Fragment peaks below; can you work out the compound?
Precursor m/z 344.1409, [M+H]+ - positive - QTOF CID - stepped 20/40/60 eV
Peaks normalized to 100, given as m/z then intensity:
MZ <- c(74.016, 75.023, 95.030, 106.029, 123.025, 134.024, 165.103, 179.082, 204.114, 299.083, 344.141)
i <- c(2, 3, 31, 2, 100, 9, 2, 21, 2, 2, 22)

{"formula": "C18H18FN3O3", "smiles": "CN(C)C(=O)c1ncoc1C1C2CC1N(C(=O)c1ccc(F)cc1)C2"}
